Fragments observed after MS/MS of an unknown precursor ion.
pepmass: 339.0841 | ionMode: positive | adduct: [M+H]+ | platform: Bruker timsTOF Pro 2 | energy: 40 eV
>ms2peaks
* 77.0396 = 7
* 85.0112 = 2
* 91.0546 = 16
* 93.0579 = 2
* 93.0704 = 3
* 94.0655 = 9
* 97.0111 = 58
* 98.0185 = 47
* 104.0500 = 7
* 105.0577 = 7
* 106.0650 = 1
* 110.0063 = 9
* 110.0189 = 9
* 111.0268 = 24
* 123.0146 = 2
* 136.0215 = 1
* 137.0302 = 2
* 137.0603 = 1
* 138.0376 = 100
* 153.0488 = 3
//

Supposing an [M+H]+ ion, M works out to 339.0841 - 1.0073 = 338.0768 Da.
Got 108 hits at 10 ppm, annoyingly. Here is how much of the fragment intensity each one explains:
C15H16ClFN4S 0.0 ppm, 100%
C12H19FN2O4S2 -0.6 ppm, 100%
C10H13F3N6O2S -1.3 ppm, 100%
C13H12F2N6OS +2.0 ppm, 100%
C15H18N2O3S2 +2.8 ppm, 100%
Tied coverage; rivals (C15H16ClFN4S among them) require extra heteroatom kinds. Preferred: C15H18N2O3S2, +2.8 ppm, RDBE 8.
Fragment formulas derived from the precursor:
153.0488 C7H9N2S+, loss of C8H10O3S
138.0376 C7H8NS+, loss of C8H11NO3S
111.0268 C6H7S+, loss of C9H12N2O3S
110.0189 C6H6S+, loss of C9H13N2O3S
110.0063 C5H4NS+, loss of C10H15NO3S
93.0704 C7H9+, loss of C8H10N2O3S2
91.0546 C7H7+, loss of C8H12N2O3S2
77.0396 C6H5+, loss of C9H14N2O3S2; phenyl
The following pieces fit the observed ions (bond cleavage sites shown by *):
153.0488 *NCc1nc(C2CC2)cs1
138.0376 *Cc1nc(C2CC2)cs1
93.0704 *c1ccc(C)cc1*
91.0546 *c1ccc(C)cc1*
Structure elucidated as COc1ccc(C)cc1S(=O)(=O)NCc1nc(C2CC2)cs1; its formula is C15H18N2O3S2.
